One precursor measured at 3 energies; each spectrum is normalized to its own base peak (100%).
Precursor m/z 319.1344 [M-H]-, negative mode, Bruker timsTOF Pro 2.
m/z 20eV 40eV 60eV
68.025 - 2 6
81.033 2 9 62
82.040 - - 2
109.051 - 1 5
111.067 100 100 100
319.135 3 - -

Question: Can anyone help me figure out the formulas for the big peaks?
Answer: 111.067 C4H7N4-
Question: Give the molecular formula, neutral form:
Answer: C14H20N6OS
Question: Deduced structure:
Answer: CN(Cc1nnc[nH]1)C(=O)Nc1ncc(C2CCCCC2)s1
